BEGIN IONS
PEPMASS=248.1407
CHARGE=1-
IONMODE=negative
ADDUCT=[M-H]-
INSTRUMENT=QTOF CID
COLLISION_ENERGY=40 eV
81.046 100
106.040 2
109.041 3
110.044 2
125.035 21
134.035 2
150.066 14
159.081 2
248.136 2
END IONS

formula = C13H19N3O2
smiles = Cc1cc(C(=O)N2CCOC3CCCCC32)[nH]n1
